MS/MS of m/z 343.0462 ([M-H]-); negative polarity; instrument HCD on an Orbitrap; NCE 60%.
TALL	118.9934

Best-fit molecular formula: C14H18BrFN2O2.
